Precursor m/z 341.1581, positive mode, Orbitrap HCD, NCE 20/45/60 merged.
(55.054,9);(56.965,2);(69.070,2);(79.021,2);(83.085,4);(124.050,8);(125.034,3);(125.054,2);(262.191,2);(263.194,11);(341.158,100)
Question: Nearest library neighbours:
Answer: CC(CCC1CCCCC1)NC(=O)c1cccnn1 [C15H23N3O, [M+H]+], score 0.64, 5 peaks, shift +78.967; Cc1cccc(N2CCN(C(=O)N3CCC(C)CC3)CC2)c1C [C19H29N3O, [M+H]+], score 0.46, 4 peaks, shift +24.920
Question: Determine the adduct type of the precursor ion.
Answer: [M+Na]+
Question: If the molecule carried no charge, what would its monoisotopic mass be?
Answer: 318.1692
Question: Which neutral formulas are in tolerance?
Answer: C13H26ClF3N2O (+1.0 ppm), C16H22N4O3 (-1.0 ppm), C13H23FN4O4 (-4.6 ppm); 15 CHNOPSFCl formulas within 5 ppm
Question: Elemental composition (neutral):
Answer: C16H22N4O3
Question: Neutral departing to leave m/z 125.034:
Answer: C11H17N2NaO
Question: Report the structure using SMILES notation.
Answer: C1C(C(=O)N2CCCC2)CCCN1C(=O)c1cc(OC)ncn1
